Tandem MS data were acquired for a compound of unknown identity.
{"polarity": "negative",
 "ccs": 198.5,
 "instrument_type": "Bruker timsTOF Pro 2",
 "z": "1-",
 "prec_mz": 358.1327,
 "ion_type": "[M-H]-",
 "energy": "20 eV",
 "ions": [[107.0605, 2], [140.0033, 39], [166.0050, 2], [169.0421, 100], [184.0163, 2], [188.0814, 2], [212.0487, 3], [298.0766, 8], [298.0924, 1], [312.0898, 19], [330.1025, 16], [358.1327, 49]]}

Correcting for [M-H]-, the parent compound comes out at 358.1327 + 1.0073 = 359.1400 Da.
Elemental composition C19H22ClN3O2 (-0.2 ppm, RDBE 10), picked from 67 formulas within 10 ppm.
Identify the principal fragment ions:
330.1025 C17H17ClN3O2-, loss of ethylene (C2H4)
312.0898 C17H15ClN3O-, loss of ethanol (C2H6O)
298.0766 C16H13ClN3O-, loss of C3H8O
212.0487 C10H11ClNO2-, loss of C9H10N2
169.0421 C9H10ClO-, loss of C10H11N3O
Pretty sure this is c1(Cl)cccc(CC(=O)NC2CCCc3nc(C)ncc32)c1OCC - formula checks out as C19H22ClN3O2.
